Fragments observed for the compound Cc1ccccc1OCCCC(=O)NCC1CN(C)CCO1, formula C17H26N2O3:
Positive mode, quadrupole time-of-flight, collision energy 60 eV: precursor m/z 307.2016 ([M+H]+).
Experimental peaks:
69.0334 (16), 70.0653 (39), 71.0489 (19), 72.0807 (43), 77.0383 (31), 82.0646 (11), 86.0956 (13), 88.0754 (33), 91.0545 (100), 100.0757 (22), 102.0913 (11), 105.0704 (17), 109.0637 (17), 114.0914 (66), 115.0542 (24), 116.0609 (17), 121.0655 (60), 131.0861 (21), 141.0703 (13), 144.0573 (23)
Collision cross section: 163.9
